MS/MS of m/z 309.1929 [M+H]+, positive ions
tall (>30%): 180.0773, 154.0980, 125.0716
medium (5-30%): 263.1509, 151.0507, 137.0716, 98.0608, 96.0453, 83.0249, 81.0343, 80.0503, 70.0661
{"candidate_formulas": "C15H24N4O3 (+2.5 ppm), C14H29ClN2O3 (-3.4 ppm), C15H32O2S2 (+4.1 ppm), C12H28N4O3S (-8.4 ppm), C10H22F2N8O (-9.2 ppm); 14 CHNOPSFCl formulas within 10 ppm", "formula": "C15H24N4O3", "fragments": "180.0773 C8H10N3O2+; 154.0980 C7H12N3O+; 125.0716 C6H9N2O+", "diagnostic_ions": "70.0661 = pyrrolinium (proline/pyrrolidine immonium)", "rdbe": "6", "smiles": "CCOC1CCCC1NC(=O)N1CCC(c2nc(C)no2)C1", "instrument": "Bruker timsTOF Pro 2", "collision_energy": "40 eV", "ccs": "176.1"}
